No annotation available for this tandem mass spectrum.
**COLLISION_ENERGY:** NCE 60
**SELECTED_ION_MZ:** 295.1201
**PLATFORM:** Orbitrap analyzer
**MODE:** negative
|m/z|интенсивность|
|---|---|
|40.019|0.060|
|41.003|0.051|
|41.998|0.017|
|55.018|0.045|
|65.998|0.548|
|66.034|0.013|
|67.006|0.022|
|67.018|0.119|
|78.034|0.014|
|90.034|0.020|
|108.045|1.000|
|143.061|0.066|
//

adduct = [M-H]-
formula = C16H16N4O2
smiles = CC(NC(=O)c1cc(C2CC2)on1)c1nc2ccccc2[nH]1
